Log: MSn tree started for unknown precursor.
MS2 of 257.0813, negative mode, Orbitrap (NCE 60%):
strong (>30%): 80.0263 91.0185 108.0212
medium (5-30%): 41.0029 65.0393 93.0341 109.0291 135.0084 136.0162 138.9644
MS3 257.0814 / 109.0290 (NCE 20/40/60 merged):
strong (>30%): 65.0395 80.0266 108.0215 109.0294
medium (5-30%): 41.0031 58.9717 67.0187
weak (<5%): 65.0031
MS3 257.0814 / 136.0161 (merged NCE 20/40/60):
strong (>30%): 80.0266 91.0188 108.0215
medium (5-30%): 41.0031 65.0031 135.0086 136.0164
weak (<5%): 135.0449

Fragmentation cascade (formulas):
C15H13O4-, minus C9H8O2 gives C6H5O2-
C15H13O4-, minus C8H9O gives C7H4O3-
Which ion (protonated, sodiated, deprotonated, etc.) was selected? [M-H]-. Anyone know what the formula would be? C15H14O4. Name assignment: O-Desmethylangolensin. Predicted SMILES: O=C(c1ccc(O)cc1O)C(C)c1ccc(O)cc1.
